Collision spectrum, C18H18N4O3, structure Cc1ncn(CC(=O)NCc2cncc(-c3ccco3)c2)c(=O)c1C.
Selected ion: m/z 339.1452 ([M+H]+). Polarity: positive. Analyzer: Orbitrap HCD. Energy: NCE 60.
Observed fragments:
(41.0386,3), (53.0386,4), (66.0337,8), (68.0493,88), (69.0333,37), (81.0333,6), (103.0540,5), (107.0602,27), (109.0758,8), (125.0708,3), (130.0650,7), (137.0707,100), (155.0813,53), (158.0598,12), (165.0657,36), (175.0864,11)
